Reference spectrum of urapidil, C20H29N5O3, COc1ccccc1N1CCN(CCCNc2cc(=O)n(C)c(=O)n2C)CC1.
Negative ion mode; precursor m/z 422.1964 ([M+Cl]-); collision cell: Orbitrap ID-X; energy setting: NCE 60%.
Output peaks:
# +++ > 30 %
54.035 134.061 180.077 237.135
